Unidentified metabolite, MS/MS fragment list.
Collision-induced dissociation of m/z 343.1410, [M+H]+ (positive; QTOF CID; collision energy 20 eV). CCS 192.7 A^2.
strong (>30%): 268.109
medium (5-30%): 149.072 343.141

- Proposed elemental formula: C17H18N4O4
- Suggested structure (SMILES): O=C(O)CNC(=O)c1ccc(NC(=O)c2cnn3c2CCCC3)cc1
